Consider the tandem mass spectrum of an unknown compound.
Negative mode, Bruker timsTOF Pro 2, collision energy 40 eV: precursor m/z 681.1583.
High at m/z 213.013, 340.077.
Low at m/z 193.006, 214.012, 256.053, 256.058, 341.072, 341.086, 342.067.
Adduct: [2M-H]-
Neutral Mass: 341.0830
Precursor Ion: C32H33Cl2F2N2O8-
Formula: C16H17ClFNO4
Rdbe: 8
Groups: carboxylic acid; amide; benzene ring; morpholine; aryl fluoride; aryl chloride
Smiles: O=C(O)CC1CN(C(=O)C2CC2c2c(F)cccc2Cl)CCO1
